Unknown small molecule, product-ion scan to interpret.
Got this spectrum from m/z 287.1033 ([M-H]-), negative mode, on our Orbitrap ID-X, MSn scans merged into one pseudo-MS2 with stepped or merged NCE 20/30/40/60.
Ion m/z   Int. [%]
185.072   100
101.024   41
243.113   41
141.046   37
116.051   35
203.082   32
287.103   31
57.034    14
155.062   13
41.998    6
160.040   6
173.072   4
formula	C15H16N2O4
smiles	O=C(O)CC1COCCN1C(=O)c1cccc2cc[nH]c12
